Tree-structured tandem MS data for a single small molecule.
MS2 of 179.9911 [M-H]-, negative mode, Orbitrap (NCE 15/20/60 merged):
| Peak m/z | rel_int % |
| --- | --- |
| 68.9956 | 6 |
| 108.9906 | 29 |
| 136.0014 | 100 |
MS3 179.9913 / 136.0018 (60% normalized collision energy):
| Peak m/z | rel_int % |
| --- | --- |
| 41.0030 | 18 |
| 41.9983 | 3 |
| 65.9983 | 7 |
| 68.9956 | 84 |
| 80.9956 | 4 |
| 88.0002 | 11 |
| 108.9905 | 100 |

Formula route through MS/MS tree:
C5HF3NO3-, minus CO2 gives C4HF3NO-
{"formula": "C5H2F3NO3", "smiles": "FC(F)(F)c1ncoc1C(=O)O"}
